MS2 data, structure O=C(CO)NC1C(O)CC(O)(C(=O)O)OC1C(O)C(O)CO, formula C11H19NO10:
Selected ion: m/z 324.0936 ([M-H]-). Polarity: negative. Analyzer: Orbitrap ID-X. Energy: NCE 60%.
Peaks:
masses = { 44.9978,56.0501,59.0133,87.0083,88.0400,114.0557,116.0349 };
heights = { 7,12,10,100,8,13,50 };
